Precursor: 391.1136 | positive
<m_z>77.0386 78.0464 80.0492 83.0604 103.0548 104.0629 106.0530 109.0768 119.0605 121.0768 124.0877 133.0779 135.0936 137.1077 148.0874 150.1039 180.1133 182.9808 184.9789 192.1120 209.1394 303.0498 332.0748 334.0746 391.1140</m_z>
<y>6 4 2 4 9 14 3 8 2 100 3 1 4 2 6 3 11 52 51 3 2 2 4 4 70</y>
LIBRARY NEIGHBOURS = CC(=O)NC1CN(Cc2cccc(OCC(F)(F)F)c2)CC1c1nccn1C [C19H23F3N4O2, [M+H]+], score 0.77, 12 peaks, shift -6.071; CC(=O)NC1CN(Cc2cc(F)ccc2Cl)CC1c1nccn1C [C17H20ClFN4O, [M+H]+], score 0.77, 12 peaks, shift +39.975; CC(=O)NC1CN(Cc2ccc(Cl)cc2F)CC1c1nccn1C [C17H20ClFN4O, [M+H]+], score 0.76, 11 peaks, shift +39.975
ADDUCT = [M+H]+
NEUTRAL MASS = 390.1055
FORMULA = C18H23BrN4O
SMILES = CC(=O)NC1CN(Cc2ccc(C)c(Br)c2)CC1c1nccn1C
INSTRUMENT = Bruker timsTOF Pro 2
COLLISION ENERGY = 20/40/60 eV combined
CCS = 184.6
